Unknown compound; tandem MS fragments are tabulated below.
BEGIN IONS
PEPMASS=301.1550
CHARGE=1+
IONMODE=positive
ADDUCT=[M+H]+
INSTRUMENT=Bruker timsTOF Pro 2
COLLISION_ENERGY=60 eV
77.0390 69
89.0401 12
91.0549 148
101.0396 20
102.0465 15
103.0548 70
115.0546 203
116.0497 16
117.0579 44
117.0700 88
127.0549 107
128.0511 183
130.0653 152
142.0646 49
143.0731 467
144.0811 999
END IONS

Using [M+H]+, the arithmetic 301.1550 - 1.0073 gives 300.1477 Da for M.
Accurate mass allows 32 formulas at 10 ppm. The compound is C17H20N2O3 (+1.1 ppm, 9 rings plus double bonds).
With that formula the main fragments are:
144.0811 C10H10N+, loss of C7H11NO3
143.0731 C10H9N+, loss of C7H12NO3
130.0653 C9H8N+, loss of C8H13NO3; indolylmethyl (quinolinium)
128.0511 C9H6N+, loss of C8H15NO3
127.0549 C10H7+, loss of C7H14N2O3
115.0546 C9H7+, loss of C8H14N2O3
77.0390 C6H5+, loss of C11H16N2O3; phenyl
Cleaved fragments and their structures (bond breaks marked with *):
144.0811 *Cn1cc(C)c2ccccc21
143.0731 *Cn1cc(C)c2ccccc21
130.0653 *n1cc(C)c2ccccc21
128.0511 *n1cc(C)c2ccccc21
Our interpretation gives 1-[2-(3-methyl-1H-indol-1-yl)acetyl]piperidine-3-carboxylic acid (C17H20N2O3): Cc1cn(CC(=O)N2CCCC(C(=O)O)C2)c2ccccc12
